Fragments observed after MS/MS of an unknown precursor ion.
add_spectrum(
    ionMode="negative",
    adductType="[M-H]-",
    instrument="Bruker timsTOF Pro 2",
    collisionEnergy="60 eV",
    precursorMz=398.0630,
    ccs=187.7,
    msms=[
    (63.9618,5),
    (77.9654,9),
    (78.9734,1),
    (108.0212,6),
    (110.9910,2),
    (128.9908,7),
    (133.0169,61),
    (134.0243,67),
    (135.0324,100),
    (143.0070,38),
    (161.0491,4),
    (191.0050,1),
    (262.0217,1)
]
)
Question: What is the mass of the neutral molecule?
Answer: 399.0707
Question: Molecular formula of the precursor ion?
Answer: C18H18ClFNO4S-
Question: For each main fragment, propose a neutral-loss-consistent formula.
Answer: 143.0070 C7H5ClF-, 128.9908 C6H3ClF-, 77.9654 NO2S-, 63.9618 O2S-
Question: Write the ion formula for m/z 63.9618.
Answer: O2S-
Question: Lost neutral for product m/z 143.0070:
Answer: C11H13NO4S
Question: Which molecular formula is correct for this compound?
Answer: C18H19ClFNO4S
Question: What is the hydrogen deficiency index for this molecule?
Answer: 9
Question: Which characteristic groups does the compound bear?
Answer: sulfonamide, benzene ring, aryl fluoride, aryl chloride
Question: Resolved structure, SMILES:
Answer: CCOc1ccc2c(c1)C(NS(=O)(=O)Cc1ccc(Cl)c(F)c1)CCO2
